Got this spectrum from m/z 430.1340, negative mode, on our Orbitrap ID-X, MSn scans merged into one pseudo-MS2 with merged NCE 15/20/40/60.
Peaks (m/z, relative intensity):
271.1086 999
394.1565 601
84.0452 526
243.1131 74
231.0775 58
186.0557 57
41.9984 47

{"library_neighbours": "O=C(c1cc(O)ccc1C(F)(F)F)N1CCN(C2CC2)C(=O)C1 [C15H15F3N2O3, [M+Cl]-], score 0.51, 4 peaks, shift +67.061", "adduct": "[M+Cl]-", "formula": "C22H22FN3O3", "fragments": "394.1565 C22H21FN3O3-; 271.1086 C15H15N2O3-; 243.1131 C14H15N2O2-; 231.0775 C12H11N2O3-; 84.0452 C4H6NO-", "smiles": "O=C(Nc1ccc(CN2CCCC2=O)cc1)C1CC(=O)N(c2ccccc2F)C1"}
